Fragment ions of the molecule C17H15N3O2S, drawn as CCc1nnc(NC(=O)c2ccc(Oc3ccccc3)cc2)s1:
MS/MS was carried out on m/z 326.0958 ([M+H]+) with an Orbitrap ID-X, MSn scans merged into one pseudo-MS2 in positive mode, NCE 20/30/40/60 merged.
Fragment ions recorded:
mz,intensity,formula
326.0957,17,C17H16N3O2S+
197.0597,100,C13H9O2+
141.0697,64,C11H9+
115.0541,68,
105.0446,2,
95.0491,6,C6H7O+
91.0541,3,
89.0385,8,C7H5+
77.0385,6,C6H5+
65.0385,6,C5H5+
63.0229,6,C5H3+
51.0229,2,
